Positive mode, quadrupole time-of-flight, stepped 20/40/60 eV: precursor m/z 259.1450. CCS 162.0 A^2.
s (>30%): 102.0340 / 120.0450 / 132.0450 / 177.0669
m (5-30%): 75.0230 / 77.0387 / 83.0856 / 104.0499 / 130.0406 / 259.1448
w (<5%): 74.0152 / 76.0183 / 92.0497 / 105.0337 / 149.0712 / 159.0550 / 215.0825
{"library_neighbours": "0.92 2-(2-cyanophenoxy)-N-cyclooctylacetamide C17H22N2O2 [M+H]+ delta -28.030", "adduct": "[M+H]+", "neutral_mass": "258.1368", "candidate_formulas": "C8H18N8S (+0.8 ppm), C7H20ClFN6O (+2.4 ppm), C6H20FN6O2P (+3.0 ppm), C15H18N2O2 (+3.5 ppm); 14 CHNOPSFCl formulas within 10 ppm", "formula": "C15H18N2O2", "groups": "amide; nitrile; benzene ring", "smiles": "N#Cc1ccccc1OCC(=O)NC1CCCCC1"}
